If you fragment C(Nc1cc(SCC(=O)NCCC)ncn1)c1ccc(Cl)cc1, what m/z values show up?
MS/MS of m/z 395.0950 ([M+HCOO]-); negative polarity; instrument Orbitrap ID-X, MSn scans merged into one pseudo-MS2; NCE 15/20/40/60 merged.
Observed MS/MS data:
DOMINANT [over 30%]	349.0874; 264.0352
INTERMEDIATE [5 to 30%]	234.0428; 139.0204; 290.0145; 275.1056; 213.0356; 72.9750
